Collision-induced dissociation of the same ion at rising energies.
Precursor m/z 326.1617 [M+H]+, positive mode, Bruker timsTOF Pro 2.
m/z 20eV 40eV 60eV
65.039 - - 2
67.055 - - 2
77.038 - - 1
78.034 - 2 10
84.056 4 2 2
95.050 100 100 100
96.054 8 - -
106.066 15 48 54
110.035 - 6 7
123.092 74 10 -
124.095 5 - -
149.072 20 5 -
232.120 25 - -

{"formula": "C17H19N5O2", "smiles": "Cc1ccc(Cn2nccc2NC(=O)NC(C)c2ccccn2)o1"}
